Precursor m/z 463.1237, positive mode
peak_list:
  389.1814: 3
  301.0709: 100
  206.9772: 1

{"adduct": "[M+H]+", "neutral_mass": "462.1162", "formula": "C22H22O11", "fragments": "301.0709 C16H13O6+", "class": "Phenylpropanoids and polyketides > Flavonoids", "np_class": "Shikimates and Phenylpropanoids > Flavonoids", "smiles": "COc1ccc(-c2cc(=O)c3c(O)cc(OC4OC(CO)C(O)C(O)C4O)cc3o2)cc1O", "reported_from": "Ferulopsis hystrix, Galium verum and others", "instrument": "Orbitrap ID-X", "collision_energy": "NCE 30"}
